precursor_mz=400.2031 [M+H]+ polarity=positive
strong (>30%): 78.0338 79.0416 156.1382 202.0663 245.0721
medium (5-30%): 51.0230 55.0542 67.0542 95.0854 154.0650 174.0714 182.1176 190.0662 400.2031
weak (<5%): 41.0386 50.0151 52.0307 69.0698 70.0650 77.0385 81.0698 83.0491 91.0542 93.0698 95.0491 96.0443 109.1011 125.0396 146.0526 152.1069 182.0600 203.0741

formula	C22H26FN3O3
fragments	245.0721 C13H10FN2O2+; 202.0663 C12H9FNO+; 190.0662 C11H9FNO+; 174.0714 C11H9FN+; 156.1382 C9H18NO+; 79.0416 C5H5N+; 78.0338 C5H4N+; 51.0230 C4H3+
smiles	C1(C2CCOCC2)CCN(C(=O)NCc2ccc(Oc3cccnc3)c(F)c2)C1
name	N-{[3-fluoro-4-(pyridin-3-yloxy)phenyl]methyl}-3-(oxan-4-yl)pyrrolidine-1-carboxamide
instrument	Orbitrap ID-X, MSn scans merged into one pseudo-MS2
collision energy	NCE 20/40/45/60 merged
